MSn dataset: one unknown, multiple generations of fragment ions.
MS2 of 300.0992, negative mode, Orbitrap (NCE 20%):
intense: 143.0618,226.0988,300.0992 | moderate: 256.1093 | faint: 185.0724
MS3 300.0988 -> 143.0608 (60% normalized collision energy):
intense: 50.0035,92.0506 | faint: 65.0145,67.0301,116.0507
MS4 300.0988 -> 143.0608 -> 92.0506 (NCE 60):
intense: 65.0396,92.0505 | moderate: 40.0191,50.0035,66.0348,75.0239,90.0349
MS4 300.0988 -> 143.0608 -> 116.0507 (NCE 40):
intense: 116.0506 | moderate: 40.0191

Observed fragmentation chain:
C15H14N3O4- -(C6H7NO4)-> C9H7N2- -(C3HN)-> C6H6N-
C15H14N3O4- -(C6H7NO4)-> C9H7N2- -(CHN)-> C8H6N-
Ion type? [M-H]-
From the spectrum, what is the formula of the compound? C15H15N3O4
What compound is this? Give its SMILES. O=C(NC1(C(=O)O)CCOC1)c1ccn(-c2ccccc2)n1
